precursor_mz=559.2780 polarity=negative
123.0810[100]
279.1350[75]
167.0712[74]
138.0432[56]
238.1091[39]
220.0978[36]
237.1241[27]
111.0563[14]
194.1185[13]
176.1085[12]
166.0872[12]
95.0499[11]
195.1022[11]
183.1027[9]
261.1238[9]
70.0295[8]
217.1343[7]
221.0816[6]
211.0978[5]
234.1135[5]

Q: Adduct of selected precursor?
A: [2M-H]-
Q: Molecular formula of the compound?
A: C14H20N2O4
Q: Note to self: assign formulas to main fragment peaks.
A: 279.1350 C14H19N2O4-; 238.1091 C12H16NO4-; 167.0712 C9H11O3-; 138.0432 C6H6N2O2-; 123.0810 C8H11O-
Q: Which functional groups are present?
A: carboxylic acid, amide
Q: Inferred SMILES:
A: Cc1noc(C)c1NC(=O)CC1CCC(C(=O)O)CC1
Q: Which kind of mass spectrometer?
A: Bruker timsTOF Pro 2
Q: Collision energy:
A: 60 eV
Q: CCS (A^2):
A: 235.8
